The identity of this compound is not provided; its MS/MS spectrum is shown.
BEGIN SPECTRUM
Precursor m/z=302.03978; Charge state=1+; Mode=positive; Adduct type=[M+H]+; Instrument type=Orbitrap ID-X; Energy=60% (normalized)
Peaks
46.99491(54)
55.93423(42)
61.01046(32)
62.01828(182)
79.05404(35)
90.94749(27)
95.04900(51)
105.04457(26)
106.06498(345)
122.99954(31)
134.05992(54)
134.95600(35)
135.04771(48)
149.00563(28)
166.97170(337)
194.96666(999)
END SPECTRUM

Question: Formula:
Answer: C16H12ClNOS
Question: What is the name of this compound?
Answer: 3-chloro-N-methyl-N-phenyl-1-benzothiophene-2-carboxamide
Question: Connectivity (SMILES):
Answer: CN(C(=O)c1sc2ccccc2c1Cl)c1ccccc1
